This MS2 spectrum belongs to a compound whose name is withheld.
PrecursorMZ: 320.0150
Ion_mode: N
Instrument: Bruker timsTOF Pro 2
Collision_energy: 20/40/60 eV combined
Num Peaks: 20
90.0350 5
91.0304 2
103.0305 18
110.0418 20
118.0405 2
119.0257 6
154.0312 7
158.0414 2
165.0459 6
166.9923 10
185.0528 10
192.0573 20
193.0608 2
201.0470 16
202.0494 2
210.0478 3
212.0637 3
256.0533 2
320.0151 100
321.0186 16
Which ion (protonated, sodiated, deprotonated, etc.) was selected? [M-H]-
Anyone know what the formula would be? C13H8FN3O4S
Translate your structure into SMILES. N#Cc1cncc(S(=O)(=O)Nc2cc(C(=O)O)ccc2F)c1
